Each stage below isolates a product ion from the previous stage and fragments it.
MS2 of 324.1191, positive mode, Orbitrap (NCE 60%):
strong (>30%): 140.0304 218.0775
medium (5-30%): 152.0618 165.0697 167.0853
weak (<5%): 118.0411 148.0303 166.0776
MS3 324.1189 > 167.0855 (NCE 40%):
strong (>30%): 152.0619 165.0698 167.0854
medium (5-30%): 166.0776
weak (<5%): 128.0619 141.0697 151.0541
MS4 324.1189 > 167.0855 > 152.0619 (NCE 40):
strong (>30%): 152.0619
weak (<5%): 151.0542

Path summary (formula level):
C20H16F2NO+ -(C7H5F2NO)-> C13H11+ -(CH3)-> C12H8+
Question: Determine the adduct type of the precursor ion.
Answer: [M+H]+
Question: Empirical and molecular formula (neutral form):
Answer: C20H15F2NO
Question: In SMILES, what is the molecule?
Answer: O=C(Nc1c(F)cccc1F)C(c1ccccc1)c1ccccc1
